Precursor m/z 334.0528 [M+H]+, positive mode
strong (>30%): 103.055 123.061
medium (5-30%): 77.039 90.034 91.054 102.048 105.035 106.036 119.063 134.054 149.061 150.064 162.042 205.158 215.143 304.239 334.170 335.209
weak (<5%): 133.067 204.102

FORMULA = C14H11F4NO2S
DIAGNOSTIC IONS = 91.054 = benzyl/tropylium; 77.039 = phenyl
SMILES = O=S(=O)(NCCc1ccccc1F)c1ccc(F)c(F)c1F
INSTRUMENT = Bruker timsTOF Pro 2
COLLISION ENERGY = 20/40/60 eV combined
CCS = 175.9
